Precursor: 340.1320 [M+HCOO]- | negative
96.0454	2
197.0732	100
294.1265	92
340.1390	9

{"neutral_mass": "295.1332", "formula": "C14H18FN3O3", "rdbe": "7", "groups": "lactam; methoxy; urea; benzene ring; aryl fluoride", "smiles": "COc1cc(F)cc(CNC(=O)NC2CC(=O)N(C)C2)c1", "instrument": "Bruker timsTOF Pro 2", "collision_energy": "stepped 20/40/60 eV", "ccs": "180.5"}
